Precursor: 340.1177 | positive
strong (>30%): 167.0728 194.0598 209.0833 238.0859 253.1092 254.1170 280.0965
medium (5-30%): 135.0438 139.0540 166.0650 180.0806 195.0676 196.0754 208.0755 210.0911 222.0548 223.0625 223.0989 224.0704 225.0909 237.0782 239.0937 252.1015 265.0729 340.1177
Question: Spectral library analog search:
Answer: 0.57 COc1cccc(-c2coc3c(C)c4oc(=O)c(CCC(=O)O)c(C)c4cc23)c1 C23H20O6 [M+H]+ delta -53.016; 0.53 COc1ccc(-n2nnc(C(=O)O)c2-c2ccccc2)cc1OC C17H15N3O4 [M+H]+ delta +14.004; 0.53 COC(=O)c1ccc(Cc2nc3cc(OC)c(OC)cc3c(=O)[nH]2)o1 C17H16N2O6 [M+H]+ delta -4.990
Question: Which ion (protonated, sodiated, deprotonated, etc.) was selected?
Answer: [M+H]+
Question: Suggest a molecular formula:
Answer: C19H17NO5
Question: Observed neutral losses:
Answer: C2H4O2 (acetic acid) to 280.0965
Question: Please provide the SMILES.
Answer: COc1ccc(-c2noc(CC(=O)O)c2-c2ccc(OC)cc2)cc1
Question: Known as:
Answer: mofezolac
Question: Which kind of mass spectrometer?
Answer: Orbitrap ID-X, MSn scans merged into one pseudo-MS2
Question: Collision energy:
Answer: merged NCE 15/20/30/40/60
